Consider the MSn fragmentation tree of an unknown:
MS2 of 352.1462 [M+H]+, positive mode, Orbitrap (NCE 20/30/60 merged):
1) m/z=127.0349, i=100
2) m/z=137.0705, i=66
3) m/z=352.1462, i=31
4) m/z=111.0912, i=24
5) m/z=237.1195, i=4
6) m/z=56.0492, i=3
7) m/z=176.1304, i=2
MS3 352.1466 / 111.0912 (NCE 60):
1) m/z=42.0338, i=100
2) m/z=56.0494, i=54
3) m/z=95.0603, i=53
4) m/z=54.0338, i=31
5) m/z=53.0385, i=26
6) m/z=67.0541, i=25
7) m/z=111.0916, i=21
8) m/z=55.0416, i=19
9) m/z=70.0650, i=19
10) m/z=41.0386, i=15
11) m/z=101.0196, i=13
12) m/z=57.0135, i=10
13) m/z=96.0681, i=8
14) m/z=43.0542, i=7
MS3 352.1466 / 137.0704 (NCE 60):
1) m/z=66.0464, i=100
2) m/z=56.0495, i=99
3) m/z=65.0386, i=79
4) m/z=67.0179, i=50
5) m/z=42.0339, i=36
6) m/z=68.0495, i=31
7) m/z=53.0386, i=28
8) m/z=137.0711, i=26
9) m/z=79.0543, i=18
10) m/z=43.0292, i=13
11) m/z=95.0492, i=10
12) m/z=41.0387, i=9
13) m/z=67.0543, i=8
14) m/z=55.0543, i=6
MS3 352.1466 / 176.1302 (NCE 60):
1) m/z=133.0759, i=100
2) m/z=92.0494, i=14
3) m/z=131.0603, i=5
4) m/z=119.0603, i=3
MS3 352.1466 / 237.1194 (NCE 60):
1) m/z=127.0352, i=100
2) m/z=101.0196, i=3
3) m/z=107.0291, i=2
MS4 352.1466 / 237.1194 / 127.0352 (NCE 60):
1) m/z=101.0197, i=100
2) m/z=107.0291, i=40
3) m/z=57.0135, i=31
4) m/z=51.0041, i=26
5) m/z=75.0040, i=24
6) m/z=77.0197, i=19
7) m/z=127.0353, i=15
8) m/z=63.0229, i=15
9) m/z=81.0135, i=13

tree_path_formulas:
C17H20F2N3O3+, minus C11H9F2NO3 gives C6H11N2+
C17H20F2N3O3+, minus C10H11F2NO2 gives C7H9N2O+
Based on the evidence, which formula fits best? C17H19F2N3O3. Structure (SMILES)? Cc1c(C(=O)N(CCC(=O)O)Cc2ccc(F)c(F)c2)c(C)nn1C.
